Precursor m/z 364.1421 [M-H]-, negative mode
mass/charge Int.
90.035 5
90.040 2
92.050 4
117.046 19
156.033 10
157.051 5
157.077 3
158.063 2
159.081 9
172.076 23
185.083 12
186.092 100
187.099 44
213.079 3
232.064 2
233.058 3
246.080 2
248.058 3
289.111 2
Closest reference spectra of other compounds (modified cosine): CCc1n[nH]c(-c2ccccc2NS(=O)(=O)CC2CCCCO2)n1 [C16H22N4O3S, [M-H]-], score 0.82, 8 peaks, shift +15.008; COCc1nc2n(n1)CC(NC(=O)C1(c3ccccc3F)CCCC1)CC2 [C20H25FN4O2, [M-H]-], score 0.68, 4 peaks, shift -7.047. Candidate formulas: C16H28FNO3S2 (-0.2 ppm), C19H19N5O3 (+1.6 ppm), C14H28ClN5S2 (+5.2 ppm), C16H20F5N3O (-9.0 ppm); 71 CHNOPSFCl formulas within 10 ppm. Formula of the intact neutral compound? C19H19N5O3. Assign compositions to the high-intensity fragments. 187.099 C10H11N4-, 186.092 C12H12NO-, 185.083 C10H9N4-. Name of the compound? 4-(carbamoylmethoxy)-N-[2-(3-ethyl-1H-1,2,4-triazol-5-yl)phenyl]benzamide. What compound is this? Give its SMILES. CCc1n[nH]c(-c2ccccc2NC(=O)c2ccc(OCC(N)=O)cc2)n1. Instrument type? Bruker timsTOF Pro 2. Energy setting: 60 eV. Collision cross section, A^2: 195.4.
